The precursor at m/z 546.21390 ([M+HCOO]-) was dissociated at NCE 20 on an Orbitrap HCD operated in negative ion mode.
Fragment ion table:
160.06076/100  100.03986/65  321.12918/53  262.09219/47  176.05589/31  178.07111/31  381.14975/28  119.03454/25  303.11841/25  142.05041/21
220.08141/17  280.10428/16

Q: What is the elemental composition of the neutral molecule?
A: C18H35N3O13
Q: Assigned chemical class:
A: Organic oxygen compounds > Organooxygen compounds > Carbohydrates and carbohydrate conjugates
Q: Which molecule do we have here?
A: D-Glucosaminide
Q: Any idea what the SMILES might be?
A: NC1C(OC2C(CO)OC(OC3C(CO)OC(O)C(N)C3O)C(N)C2O)OC(CO)C(O)C1O
